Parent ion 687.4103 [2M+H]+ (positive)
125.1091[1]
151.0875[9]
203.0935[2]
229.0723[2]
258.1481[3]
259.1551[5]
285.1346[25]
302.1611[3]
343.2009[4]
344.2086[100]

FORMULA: C18H25N5O2
FRAGMENTS: 344.2086 C18H26N5O2+, 285.1346 C15H17N4O2+, 259.1551 C14H19N4O+, 151.0875 C8H11N2O+
SMILES: CC(C)Cn1cc(C(=O)Nc2ccc(NC(=O)NC(C)C)cc2)cn1
NAME: 1-(2-methylpropyl)-N-(4-{[(propan-2-yl)carbamoyl]amino}phenyl)-1H-pyrazole-4-carboxamide
INSTRUMENT: Bruker timsTOF Pro 2
COLLISION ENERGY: 20/40/60 eV combined
CCS: 280.0
